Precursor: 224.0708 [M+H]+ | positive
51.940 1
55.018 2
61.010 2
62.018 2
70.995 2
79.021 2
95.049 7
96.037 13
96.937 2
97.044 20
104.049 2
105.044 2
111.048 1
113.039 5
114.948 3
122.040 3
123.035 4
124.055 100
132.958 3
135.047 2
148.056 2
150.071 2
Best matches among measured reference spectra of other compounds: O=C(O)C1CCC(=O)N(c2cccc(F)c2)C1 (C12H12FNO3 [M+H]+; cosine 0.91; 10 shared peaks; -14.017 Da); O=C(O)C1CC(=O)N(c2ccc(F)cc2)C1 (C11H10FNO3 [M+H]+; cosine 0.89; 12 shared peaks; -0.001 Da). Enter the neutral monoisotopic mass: 223.0645. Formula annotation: C11H10FNO3. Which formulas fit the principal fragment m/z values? 124.055 C7H7FN+, 97.044 C6H6F+, 96.037 C6H5F+. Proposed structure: O=C(O)C1CC(=O)N(c2cccc(F)c2)C1. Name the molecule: 1-(3-fluorophenyl)-5-oxopyrrolidine-3-carboxylic acid. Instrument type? Orbitrap ID-X. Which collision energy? NCE 60%.
